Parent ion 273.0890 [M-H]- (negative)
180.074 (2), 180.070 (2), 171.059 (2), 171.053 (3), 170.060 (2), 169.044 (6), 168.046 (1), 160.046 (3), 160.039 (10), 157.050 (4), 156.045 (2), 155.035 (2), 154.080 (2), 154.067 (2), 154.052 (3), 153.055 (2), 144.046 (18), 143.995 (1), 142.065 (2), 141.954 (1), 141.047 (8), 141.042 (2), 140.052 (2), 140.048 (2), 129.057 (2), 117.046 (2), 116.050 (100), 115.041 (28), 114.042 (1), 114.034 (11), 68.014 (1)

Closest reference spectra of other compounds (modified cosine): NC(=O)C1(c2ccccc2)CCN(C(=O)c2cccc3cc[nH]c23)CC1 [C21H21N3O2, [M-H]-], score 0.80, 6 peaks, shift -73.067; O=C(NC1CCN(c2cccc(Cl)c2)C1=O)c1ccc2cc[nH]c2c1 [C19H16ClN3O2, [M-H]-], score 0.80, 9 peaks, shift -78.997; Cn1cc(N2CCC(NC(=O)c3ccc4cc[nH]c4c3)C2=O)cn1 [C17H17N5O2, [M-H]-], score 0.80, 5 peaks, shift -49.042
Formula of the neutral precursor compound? C14H14N2O4
Fragment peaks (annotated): 144.046 C9H6NO-, 141.047 C9H5N2-, 116.050 C8H6N-, 115.041 C5H7O3-, 114.034 C8H4N-
Please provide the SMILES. O=C(O)C1COCCN1C(=O)c1ccc2[nH]ccc2c1
MS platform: Bruker timsTOF Pro 2
CE: 60 eV
CCS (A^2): 168.5
